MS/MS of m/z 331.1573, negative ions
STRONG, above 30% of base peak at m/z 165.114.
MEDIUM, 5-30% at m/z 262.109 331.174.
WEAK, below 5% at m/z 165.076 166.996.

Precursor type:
[M-H]-
Neutral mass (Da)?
332.1649
Which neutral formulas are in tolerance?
C17H21FN4O2 (-0.8 ppm), C9H25FN6O4S (+1.1 ppm), C12H22ClFN8 (+1.7 ppm); 42 CHNOPSFCl formulas within 10 ppm
MolecularFormula:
C17H21FN4O2
What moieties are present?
amide, methoxy, benzene ring, piperidine, aryl fluoride
Compound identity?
2-(5-fluoro-2-methoxyphenyl)-1-[2-(5-methyl-1H-1,2,4-triazol-3-yl)piperidin-1-yl]ethan-1-one
What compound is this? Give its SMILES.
c1(CC(=O)N2CCCCC2c2n[nH]c(C)n2)cc(F)ccc1OC
Which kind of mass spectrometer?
Bruker timsTOF Pro 2
Energy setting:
20 eV
CCS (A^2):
186.1
